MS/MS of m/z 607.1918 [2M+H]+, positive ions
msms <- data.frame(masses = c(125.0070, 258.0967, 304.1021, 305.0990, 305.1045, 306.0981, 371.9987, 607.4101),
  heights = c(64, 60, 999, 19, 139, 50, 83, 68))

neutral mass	303.0929
formula	C16H17NO3S
precursor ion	C32H35N2O6S2+
rdbe	9
instrument	Bruker timsTOF Pro 2
collision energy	40 eV
ccs	230.7
